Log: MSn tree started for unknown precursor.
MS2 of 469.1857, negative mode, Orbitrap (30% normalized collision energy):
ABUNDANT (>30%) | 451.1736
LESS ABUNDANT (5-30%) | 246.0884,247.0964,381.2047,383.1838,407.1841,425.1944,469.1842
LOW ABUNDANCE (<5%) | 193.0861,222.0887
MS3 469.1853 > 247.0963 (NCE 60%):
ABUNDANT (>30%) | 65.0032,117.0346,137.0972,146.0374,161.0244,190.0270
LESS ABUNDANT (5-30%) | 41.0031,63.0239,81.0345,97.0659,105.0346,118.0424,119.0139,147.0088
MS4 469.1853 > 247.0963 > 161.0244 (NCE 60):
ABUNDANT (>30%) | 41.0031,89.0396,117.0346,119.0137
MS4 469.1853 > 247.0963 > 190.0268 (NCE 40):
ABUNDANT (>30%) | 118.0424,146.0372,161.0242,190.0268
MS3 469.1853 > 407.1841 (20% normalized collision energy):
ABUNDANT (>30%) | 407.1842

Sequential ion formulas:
C26H29O8- -(C12H14O4)-> C14H15O4- -(C5H10O)-> C9H5O3-
C26H29O8- -(C12H14O4)-> C14H15O4- -(C4H9)-> C10H6O4-
C26H29O8- -(CH2O3)-> C25H27O5-
Question: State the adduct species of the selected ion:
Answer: [M-H]-
Question: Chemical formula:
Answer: C26H30O8
Question: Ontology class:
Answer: Phenylpropanoids and polyketides / Isocoumarins and derivatives
Question: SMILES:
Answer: C(CC)CCc1c(Oc2cc(O)cc3cc(CCCCC)oc(=O)c23)c(O)cc(O)c1C(=O)O
